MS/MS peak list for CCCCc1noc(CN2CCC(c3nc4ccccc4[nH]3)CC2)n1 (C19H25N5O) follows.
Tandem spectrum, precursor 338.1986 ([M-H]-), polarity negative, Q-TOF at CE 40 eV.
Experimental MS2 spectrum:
{117.0466, 3}; {143.0609, 13}; {156.0694, 10}; {157.0768, 7}; {169.0772, 23}; {183.0813, 9}; {200.1199, 10}; {212.1193, 100}
